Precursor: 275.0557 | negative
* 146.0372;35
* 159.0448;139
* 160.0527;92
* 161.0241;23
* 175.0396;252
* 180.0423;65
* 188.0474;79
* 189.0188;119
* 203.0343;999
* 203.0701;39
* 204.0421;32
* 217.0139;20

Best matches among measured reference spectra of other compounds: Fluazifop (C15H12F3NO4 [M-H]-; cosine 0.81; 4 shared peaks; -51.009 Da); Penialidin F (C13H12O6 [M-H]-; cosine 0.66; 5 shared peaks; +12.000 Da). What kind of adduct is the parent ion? [M-H]-. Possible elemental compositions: C9H19Cl2FN2S (-0.1 ppm), C14H12O6 (-1.5 ppm), C6H14ClFN4O5 (-2.5 ppm), C11H4N10 (+3.4 ppm), C15H13FO2S (+3.4 ppm); 21 CHNOPSFCl formulas within 5 ppm. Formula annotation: C14H12O6. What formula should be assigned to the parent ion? C14H11O6-. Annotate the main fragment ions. 203.0343 C11H7O4-, 175.0396 C10H7O3-, 159.0448 C10H7O2-. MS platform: Orbitrap ID-X. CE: 60% (normalized).
